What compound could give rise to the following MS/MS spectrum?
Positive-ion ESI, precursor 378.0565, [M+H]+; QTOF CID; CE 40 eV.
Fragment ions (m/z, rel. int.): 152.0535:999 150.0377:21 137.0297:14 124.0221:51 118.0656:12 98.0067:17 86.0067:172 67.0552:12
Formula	C14H14F3N3O2S2
Smiles	FC(F)(F)c1ccc(S(=O)(=O)NC2(c3nccs3)CCCC2)cn1
Name	N-[1-(1,3-thiazol-2-yl)cyclopentyl]-6-(trifluoromethyl)pyridine-3-sulfonamide
